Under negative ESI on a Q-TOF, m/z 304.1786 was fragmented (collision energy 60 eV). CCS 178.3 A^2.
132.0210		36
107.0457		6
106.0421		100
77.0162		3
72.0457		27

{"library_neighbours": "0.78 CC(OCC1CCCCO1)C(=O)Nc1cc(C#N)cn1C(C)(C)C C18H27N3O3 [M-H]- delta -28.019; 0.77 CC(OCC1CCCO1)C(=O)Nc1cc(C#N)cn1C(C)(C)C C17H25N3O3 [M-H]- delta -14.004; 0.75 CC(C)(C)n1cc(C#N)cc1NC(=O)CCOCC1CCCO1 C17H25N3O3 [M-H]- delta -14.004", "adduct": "[M-H]-", "neutral_mass": "305.1852", "formula": "C15H23N5O2", "smiles": "CNC(=O)CCN(C)C(=O)Nc1cc(C#N)cn1C(C)(C)C"}
